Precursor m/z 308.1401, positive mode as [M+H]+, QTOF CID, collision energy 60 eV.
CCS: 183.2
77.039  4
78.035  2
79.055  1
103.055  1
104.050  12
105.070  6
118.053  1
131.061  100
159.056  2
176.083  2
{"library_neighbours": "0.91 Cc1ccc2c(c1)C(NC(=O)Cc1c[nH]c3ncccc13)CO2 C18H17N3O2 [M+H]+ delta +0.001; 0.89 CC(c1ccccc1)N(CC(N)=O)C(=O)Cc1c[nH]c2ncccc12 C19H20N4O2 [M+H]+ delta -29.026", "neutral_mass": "307.1321", "formula": "C18H17N3O2", "diagnostic_ions": "77.039 = phenyl", "rdbe": "12", "smiles": "CC1Oc2ccccc2C1NC(=O)Cc1c[nH]c2ncccc12", "name": "N-(2-methyl-2,3-dihydro-1-benzofuran-3-yl)-2-{1H-pyrrolo[2,3-b]pyridin-3-yl}acetamide"}
